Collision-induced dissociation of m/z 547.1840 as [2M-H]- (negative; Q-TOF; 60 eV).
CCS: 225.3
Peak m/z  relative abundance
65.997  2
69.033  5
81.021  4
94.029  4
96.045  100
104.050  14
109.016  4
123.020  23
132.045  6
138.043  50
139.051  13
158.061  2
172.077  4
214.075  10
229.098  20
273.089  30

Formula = C14H14N2O4
Smiles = Cc1noc(C)c1C(=O)NCc1cccc(C(=O)O)c1
